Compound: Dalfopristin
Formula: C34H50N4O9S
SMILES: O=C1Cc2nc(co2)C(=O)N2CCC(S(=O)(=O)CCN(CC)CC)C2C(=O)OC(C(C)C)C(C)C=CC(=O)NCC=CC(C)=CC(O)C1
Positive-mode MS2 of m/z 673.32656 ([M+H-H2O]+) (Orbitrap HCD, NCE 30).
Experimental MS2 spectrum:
# major
166.08949
# moderate
109.10084, 133.06456, 137.09582, 260.09219, 336.13489, 337.11887, 355.12949
# minor
58.06488, 100.11166, 310.15555, 311.13977
